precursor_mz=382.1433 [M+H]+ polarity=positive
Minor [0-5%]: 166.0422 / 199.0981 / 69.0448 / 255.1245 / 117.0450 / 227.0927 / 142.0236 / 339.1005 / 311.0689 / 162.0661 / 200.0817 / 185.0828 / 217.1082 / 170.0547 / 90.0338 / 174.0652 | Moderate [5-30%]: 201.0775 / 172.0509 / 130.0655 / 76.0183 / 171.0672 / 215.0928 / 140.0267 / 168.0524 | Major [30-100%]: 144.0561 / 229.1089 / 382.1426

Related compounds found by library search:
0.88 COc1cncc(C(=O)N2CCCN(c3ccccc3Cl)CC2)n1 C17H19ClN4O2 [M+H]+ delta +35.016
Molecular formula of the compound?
C20H20ClN5O
Precursor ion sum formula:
C20H21ClN5O+
Note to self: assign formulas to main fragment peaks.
229.1089 C12H13N4O+, 201.0775 C10H9N4O+, 144.0561 C8H6N3+
Structural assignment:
n1cccn1-c1ccnc(C(=O)N2CCCN(c3ccccc3Cl)CC2)c1
MS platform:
Bruker timsTOF Pro 2
Collision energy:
20/40/60 eV combined
Collision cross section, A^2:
185.8
